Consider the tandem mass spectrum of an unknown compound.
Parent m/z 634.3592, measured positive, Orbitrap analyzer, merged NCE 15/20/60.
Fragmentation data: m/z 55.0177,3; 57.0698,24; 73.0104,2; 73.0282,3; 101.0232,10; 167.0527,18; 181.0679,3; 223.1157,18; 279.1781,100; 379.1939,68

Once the [M+NH4]+ adduct is accounted for, M = 634.3592 - 18.0338 = 616.3254 Da.
Accurate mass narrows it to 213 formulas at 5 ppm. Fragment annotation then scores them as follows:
C27H48N6O8S -0.1 ppm, 100%
C23H44F4N10O3S -0.2 ppm, 100%
C35H52O5S2 -0.4 ppm, 100%
C33H46F2N4O3S -0.8 ppm, 100%
Result: C35H52O5S2 (-0.4 ppm, RDBE 10). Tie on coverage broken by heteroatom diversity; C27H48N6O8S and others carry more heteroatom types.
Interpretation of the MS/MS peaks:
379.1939 C21H31O4S+, loss of C14H25NOS
279.1781 C17H27OS+, loss of C18H29NO4S
223.1157 C13H19OS+, loss of C22H37NO4S
101.0232 C4H5O3+, loss of C31H51NO2S2
73.0282 C3H5O2+, loss of C32H51NO3S2
57.0698 C4H9+, loss of C31H47NO5S2; butyl cation
Explained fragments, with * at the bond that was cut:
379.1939 *C(C)(C)Sc1cc(C(C)(C)C)c(OC(=O)CCC(=O)O)c(C(C)(C)C)c1
279.1781 *C(C)(C)Sc1cc(C(C)(C)C)c(O)c(C(C)(C)C)c1
101.0232 *C(=O)CCC(=O)O
73.0282 *CCC(=O)O
Final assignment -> Succinobucol, C35H52O5S2, CC(C)(Sc1cc(C(C)(C)C)c(O)c(C(C)(C)C)c1)Sc1cc(C(C)(C)C)c(OC(=O)CCC(=O)O)c(C(C)(C)C)c1
What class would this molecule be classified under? Benzenoids / Phenol esters
